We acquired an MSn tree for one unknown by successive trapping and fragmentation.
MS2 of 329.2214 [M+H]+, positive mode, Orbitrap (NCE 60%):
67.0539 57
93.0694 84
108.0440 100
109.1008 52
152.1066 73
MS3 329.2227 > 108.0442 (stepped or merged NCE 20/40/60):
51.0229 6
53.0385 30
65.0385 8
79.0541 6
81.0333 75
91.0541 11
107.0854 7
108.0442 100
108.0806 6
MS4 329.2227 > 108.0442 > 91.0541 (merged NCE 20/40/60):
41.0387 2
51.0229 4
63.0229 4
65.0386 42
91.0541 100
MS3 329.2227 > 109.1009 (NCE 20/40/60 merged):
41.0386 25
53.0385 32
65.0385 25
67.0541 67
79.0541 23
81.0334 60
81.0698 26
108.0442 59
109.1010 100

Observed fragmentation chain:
C20H29N2O2+ -(C14H23NO)-> C6H6NO+
C20H29N2O2+ -(C12H16N2O2)-> C8H13+
{"formula": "C20H28N2O2", "smiles": "N(C(=O)CC1CC2CCC(C1)N2)c1ccc(OC2CCCC2)cc1"}
